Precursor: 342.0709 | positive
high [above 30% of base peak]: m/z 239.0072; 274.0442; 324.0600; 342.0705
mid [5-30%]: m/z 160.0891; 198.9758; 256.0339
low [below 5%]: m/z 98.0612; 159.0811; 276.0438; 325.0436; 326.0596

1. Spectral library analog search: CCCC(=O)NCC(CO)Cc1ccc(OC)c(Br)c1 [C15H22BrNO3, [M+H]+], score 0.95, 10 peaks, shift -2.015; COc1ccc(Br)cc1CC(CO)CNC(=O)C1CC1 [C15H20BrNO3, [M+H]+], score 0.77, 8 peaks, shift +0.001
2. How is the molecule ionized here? [M+H]+
3. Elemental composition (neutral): C15H20BrNO3
4. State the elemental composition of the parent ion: C15H21BrNO3+
5. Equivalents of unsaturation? 6
6. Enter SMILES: COc1ccc(CC(CO)CNC(=O)C2CC2)cc1Br
7. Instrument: Bruker timsTOF Pro 2
8. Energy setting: 20 eV
9. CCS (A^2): 168.0
